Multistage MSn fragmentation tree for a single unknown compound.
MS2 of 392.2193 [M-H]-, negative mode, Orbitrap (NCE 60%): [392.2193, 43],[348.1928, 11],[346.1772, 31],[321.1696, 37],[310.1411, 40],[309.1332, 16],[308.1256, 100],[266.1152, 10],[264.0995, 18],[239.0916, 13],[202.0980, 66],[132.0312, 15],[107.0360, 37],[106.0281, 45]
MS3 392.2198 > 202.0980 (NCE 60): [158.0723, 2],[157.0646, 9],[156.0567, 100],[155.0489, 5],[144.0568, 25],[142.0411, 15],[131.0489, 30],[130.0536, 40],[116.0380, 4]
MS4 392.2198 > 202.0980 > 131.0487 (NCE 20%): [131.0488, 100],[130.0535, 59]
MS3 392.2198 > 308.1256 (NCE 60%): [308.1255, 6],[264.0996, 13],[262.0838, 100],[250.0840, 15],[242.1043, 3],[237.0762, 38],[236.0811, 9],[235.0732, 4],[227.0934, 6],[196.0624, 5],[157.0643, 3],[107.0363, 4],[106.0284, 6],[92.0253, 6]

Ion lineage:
C21H26N7O- -(C6H12)-> C15H14N7O-
Formula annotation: C21H27N7O
Write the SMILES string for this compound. c1nc2nc(Nc3ccc(N4CCOCC4)cc3)nc(NC3CCCCC3)c2[nH]1
Known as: Reversine
